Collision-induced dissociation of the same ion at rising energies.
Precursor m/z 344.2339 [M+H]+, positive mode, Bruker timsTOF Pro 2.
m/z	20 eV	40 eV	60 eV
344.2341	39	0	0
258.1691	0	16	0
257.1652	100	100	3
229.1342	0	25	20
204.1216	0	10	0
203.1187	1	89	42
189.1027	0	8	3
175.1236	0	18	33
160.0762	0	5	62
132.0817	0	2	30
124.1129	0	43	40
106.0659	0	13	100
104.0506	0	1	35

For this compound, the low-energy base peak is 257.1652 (C16H21N2O+) and the high-energy base peak is 106.0659 (C7H8N+).
{"fragments": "257.1652 C16H21N2O+; 229.1342 C14H17N2O+; 203.1187 C12H15N2O+; 175.1236 C11H15N2+; 160.0762 C10H10NO+; 132.0817 C9H10N+; 124.1129 C8H14N+; 106.0659 C7H8N+", "formula": "C20H29N3O2", "smiles": "O=C1C(N2CCCC(N3CCOCC3)CC2)CCN1c1ccccc1"}
